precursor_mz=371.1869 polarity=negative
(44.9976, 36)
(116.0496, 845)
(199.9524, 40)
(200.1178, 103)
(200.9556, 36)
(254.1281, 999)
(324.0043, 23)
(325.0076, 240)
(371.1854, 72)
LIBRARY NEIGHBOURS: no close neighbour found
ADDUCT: [M-H]-
FORMULA: C23H24N4O
FRAGMENTS: 254.1281 C15H16N3O-; 200.1178 C12H14N3-; 116.0496 C8H6N-
SMILES: O=C(CCn1ccc2ccccc21)N1CCCCC1c1nc2ccccc2[nH]1
INSTRUMENT: Orbitrap ID-X
COLLISION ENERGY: 20% (normalized)
